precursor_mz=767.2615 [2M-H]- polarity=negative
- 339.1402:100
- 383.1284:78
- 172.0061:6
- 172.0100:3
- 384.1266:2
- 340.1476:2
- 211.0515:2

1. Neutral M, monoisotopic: 384.1355
2. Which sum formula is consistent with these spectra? C17H24N2O6S
3. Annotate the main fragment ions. 383.1284 C17H23N2O6S-, 172.0061 C6H6NO3S-
4. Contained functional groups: carboxylic acid; aniline nitrogen; sulfonamide; benzene ring; morpholine
5. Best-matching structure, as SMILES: CC1CC2(CCO1)CN(c1ccc(S(N)(=O)=O)cc1C(=O)O)CC(C)O2
6. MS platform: Bruker timsTOF Pro 2
7. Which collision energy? 40 eV
8. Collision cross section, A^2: 259.3
